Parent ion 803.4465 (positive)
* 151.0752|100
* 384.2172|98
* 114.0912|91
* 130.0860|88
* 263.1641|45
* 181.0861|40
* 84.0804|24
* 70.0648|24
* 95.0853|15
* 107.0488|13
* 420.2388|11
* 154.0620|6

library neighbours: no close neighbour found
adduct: [M+H]+
neutral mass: 802.4404
formula: C46H62N2O10
fragments: 384.2172 C23H30NO4+; 263.1641 C16H23O3+; 181.0861 C10H13O3+; 151.0752 C9H11O2+; 130.0860 C6H12NO2+; 114.0912 C6H12NO+; 84.0804 C5H10N+; 70.0648 C4H8N+
name: SAFit2
smiles: COc1ccc(CCC(OC(=O)C2CCCCN2C(=O)C(c2cc(OC)c(OC)c(OC)c2)C2CCCCC2)c2cccc(OCCN3CCOCC3)c2)cc1OC
instrument: Orbitrap ID-X
collision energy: NCE 20/30/60 merged
